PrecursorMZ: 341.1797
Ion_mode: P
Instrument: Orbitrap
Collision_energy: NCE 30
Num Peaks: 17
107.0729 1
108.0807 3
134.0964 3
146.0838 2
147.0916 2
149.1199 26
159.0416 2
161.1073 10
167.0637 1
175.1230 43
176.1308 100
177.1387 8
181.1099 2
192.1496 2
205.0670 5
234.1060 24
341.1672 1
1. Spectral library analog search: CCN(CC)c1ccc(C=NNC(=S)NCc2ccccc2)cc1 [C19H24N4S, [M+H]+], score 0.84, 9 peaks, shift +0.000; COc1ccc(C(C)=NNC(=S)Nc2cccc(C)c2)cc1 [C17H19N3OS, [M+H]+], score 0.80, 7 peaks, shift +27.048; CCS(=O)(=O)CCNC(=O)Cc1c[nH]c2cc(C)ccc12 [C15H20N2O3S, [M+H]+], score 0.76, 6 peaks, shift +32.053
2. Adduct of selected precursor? [M+H]+
3. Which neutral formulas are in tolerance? C19H24N4S (+0.8 ppm), C17H31Cl2FO (-3.5 ppm), C10H25ClN8O3 (-4.1 ppm), C18H29ClN2S (-4.6 ppm); 19 CHNOPSFCl formulas within 5 ppm
4. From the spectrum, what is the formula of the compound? C19H24N4S
5. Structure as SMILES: CCN(CC)c1ccc(C=NNC(=S)Nc2cccc(C)c2)cc1
